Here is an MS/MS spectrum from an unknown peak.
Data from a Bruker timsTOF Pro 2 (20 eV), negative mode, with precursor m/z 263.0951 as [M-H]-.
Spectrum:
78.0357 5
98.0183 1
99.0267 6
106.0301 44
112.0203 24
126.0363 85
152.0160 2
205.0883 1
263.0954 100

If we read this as [M-H]-, the neutral should be 263.0951 + 1.0073 = 264.1024 Da.
Even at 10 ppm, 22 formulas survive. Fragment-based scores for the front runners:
C12H13FN4O2 +0.5 ppm, 100%
C9H14F2N4O3 -3.9 ppm, 100%
C10H18FN2O3P -5.8 ppm, 99%
C7H16N6O3S +7.3 ppm, 100%
C12H16N4OS -8.0 ppm, 99%
On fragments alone C12H13FN4O2 and C9H14F2N4O3 are a draw. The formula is C12H13FN4O2 (+0.5 ppm, RDBE 8).
Here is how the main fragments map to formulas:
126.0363 C6H5FNO-, loss of C6H7N3O
112.0203 C5H3FNO-, loss of C7H9N3O
106.0301 C6H4NO-, loss of C6H8FN3O
These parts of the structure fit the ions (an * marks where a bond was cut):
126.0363 *Cn1cc(F)ccc1=O
112.0203 *n1cc(F)ccc1=O
106.0301 *Cn1cc(*)ccc1=O
So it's Cc1cc(NC(=O)Cn2cc(F)ccc2=O)n(C)n1, which fits C12H13FN4O2.
